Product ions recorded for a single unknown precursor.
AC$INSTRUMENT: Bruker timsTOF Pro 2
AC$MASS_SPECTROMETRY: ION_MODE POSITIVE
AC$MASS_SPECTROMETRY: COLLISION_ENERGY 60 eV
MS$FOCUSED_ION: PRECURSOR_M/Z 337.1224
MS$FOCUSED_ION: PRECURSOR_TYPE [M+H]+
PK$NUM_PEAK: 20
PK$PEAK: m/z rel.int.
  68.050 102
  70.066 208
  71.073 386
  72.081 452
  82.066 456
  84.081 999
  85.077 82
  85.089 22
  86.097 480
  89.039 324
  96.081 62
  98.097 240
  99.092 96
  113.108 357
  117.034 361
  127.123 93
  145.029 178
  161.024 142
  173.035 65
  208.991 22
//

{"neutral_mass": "336.1144", "precursor_ion": "C16H21N2O4S+", "fragments": "86.097 C5H12N+; 84.081 C5H10N+; 82.066 C5H8N+; 72.081 C4H10N+; 71.073 C4H9N+", "formula": "C16H20N2O4S", "rdbe": "8", "groups": "tertiary amine; sulfonamide; benzene ring", "smiles": "CCN1CCCN(S(=O)(=O)c2ccc3oc(=O)ccc3c2)CC1"}
